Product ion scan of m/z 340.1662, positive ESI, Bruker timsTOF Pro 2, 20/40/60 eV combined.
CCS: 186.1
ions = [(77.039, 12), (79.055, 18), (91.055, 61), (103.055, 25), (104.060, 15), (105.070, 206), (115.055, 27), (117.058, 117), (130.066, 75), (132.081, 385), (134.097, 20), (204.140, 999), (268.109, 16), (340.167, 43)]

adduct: [M+H]+
formula: C19H21N3O3
groups: tertiary amine, benzene ring, morpholine, furan
smiles: CC1(C)COC(c2ccccc2)CN1Cc1nnc(-c2ccco2)o1
